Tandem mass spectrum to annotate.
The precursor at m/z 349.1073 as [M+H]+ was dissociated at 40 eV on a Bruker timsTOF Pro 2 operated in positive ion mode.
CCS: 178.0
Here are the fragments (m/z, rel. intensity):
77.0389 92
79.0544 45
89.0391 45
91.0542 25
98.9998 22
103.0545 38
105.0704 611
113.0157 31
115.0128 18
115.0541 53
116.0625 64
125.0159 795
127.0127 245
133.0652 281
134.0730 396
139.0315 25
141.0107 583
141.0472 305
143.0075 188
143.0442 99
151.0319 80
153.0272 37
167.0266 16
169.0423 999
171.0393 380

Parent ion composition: C16H18ClN4O3+
Give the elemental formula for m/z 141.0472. C8H10Cl+
Deduce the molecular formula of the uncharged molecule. C16H17ClN4O3
Suggested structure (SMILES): CCOc1cccc(Cl)c1Cn1cnc2c1c(=O)n(C)c(=O)n2C
Name: 7-[(2-chloro-6-ethoxyphenyl)methyl]-1,3-dimethyl-2,3,6,7-tetrahydro-1H-purine-2,6-dione
